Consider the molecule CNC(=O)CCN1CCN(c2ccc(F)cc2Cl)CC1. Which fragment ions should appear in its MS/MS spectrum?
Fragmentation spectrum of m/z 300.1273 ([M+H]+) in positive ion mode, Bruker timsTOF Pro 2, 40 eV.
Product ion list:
70.0652:46[C4H8N+] 149.0634:4[C9H8FN+] 156.0017:55[C7H4ClFN+] 184.0330:100[C9H8ClFN+] 199.0439:5[C9H9ClFN2+] 212.0518:51 227.0751:54[C11H13ClFN2+]
